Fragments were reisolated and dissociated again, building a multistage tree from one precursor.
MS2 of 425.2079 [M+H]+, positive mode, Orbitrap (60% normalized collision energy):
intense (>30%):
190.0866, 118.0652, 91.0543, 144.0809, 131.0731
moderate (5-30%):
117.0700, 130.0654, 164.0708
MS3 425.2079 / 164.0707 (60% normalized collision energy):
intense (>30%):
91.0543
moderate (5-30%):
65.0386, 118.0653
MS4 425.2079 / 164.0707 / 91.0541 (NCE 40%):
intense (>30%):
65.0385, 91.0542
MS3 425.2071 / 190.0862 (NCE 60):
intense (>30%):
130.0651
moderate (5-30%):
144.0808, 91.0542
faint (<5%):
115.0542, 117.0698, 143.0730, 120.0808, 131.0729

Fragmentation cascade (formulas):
C24H29N2O5+, minus C15H19NO3 gives C9H10NO2+, minus C2H3NO2 gives C7H7+
C24H29N2O5+, minus C13H17NO3 gives C11H12NO2+
Question: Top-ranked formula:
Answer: C24H28N2O5
Question: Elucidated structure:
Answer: CCOC(=O)C(CCc1ccccc1)NC1CCc2ccccc2N(CC(=O)O)C1=O
Question: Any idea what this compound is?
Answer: benazepril
